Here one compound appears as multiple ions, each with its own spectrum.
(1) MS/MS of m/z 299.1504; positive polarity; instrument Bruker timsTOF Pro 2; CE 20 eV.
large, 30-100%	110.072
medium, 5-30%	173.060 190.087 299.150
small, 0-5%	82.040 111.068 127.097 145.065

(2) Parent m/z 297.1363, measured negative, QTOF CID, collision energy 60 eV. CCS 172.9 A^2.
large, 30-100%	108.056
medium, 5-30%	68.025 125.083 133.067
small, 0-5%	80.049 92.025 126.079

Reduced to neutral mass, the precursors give 298.1431 from 299.1504 as [M+H]+; 298.1436 from 297.1363 as [M-H]-.
{"formula": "C16H18N4O2", "fragments": "from the [M+H]+ precursor, 190.087 C11H12NO2+, 173.060 C11H9O2+, 145.065 C10H9O+, 127.097 C5H11N4+, 110.072 C5H8N3+", "smiles": "Cc1ccc2occ(CC(=O)NC(C)(C)c3nnc[nH]3)c2c1"}
